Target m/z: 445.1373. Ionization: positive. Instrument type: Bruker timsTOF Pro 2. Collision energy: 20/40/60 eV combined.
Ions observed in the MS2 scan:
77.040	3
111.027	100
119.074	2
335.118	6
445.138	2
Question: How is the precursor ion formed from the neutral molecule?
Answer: [M+H]+
Question: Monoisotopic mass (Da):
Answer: 444.1290
Question: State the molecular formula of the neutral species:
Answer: C21H24N4O3S2
Question: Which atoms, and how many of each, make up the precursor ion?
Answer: C21H25N4O3S2+
Question: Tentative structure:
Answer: Cc1nn(CC(=O)NC(C)c2cccs2)c(C)c1S(=O)(=O)N1CCc2ccccc21
